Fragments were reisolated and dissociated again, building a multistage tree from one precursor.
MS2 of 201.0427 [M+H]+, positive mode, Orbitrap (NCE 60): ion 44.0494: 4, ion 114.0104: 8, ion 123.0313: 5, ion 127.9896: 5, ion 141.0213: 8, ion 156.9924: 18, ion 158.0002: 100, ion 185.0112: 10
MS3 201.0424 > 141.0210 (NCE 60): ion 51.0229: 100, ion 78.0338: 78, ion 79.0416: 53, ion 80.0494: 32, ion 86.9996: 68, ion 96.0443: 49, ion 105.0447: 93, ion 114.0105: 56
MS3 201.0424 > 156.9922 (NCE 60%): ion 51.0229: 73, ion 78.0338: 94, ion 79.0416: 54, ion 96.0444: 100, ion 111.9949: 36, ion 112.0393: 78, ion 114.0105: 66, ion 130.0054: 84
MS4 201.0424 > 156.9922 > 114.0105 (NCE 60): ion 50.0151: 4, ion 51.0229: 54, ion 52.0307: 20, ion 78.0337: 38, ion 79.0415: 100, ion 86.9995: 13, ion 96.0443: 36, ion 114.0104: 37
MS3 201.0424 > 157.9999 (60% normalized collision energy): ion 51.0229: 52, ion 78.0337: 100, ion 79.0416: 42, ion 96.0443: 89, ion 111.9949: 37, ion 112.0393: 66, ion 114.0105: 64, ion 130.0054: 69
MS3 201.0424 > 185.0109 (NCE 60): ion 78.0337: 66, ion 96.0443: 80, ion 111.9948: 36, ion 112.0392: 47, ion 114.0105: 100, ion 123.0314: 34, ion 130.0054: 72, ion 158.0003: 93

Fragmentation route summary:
C8H10ClN2O2+ -(C2H4O2)-> C6H6ClN2+
C8H10ClN2O2+ -(C2H6N)-> C6H4ClNO2+
C8H10ClN2O2+ -(C2H5N)-> C6H5ClNO2+
C8H10ClN2O2+ -(CH4)-> C7H6ClN2O2+
1. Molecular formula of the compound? C8H9ClN2O2
2. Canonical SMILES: CN(C)c1ncc(C(=O)O)cc1Cl
